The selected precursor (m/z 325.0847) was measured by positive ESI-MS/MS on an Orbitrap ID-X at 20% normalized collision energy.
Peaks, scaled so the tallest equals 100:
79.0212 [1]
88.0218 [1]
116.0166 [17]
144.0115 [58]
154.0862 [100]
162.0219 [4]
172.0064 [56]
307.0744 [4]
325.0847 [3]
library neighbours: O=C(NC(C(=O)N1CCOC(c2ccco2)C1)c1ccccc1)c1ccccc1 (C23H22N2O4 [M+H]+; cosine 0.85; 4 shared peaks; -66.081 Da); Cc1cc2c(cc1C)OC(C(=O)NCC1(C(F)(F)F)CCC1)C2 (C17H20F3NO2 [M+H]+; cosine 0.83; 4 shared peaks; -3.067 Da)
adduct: [M+H]+
neutral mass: 324.0780
candidate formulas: C10H20F3O4PS (+0.7 ppm), C15H9FN6O2 (+1.0 ppm), C14H16N2O5S (-1.8 ppm), C9H19F2O8P (-3.5 ppm); 43 CHNOPSFCl formulas within 5 ppm
formula: C14H16N2O5S
precursor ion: C14H17N2O5S+
fragments: 307.0744 C14H15N2O4S+, 172.0064 C6H6NO3S+, 154.0862 C8H12NO2+, 144.0115 C5H6NO2S+, 116.0166 C4H6NOS+
neutral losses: H2O (water) to 307.0744
smiles: COc1ccc(NC(=O)CN2C(=O)CSCC2=O)c(OC)c1
